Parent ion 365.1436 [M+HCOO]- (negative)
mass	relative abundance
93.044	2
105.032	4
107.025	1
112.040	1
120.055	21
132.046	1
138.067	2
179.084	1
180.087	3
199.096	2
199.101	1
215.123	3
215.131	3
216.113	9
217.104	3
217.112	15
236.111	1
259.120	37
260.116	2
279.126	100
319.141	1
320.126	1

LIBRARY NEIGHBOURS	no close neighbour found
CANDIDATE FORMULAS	C13H19F3N4O2 (-1.9 ppm), C16H21FN4S (-5.3 ppm), C11H18F6N4 (+5.7 ppm), C11H24F3N2O3P (-7.1 ppm); 37 CHNOPSFCl formulas within 10 ppm
FORMULA	C13H19F3N4O2
PRECURSOR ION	C14H20F3N4O4-
FRAGMENTS	279.126 C13H16FN4O2-, 259.120 C13H15N4O2-, 216.113 C12H14N3O-, 120.055 C6H6N3-
GROUPS	amide; alcohol; tertiary amine; piperidine; imidazole; trifluoromethyl
SMILES	NC(=O)CC1(O)CCCN(Cc2nccn2CC(F)(F)F)C1
INSTRUMENT	Bruker timsTOF Pro 2
COLLISION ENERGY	20/40/60 eV combined
CCS	182.4
